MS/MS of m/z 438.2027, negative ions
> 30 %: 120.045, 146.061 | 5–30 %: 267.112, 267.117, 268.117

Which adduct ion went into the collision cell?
[M+HCOO]-
Top-ranked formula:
C23H27N3O3
Report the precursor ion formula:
C24H28N3O5-
Assigned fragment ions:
267.112 C16H15N2O2-, 146.061 C9H8NO-, 120.045 C7H6NO-
Best-matching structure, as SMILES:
O=C(CC(NC(=O)c1ccccc1)c1ccccc1)NCCC(=O)N1CCCC1
So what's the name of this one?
N-[3-oxo-3-(pyrrolidin-1-yl)propyl]-3-phenyl-3-(phenylformamido)propanamide
Which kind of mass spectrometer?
Bruker timsTOF Pro 2
Collision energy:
40 eV
CCS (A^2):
207.3
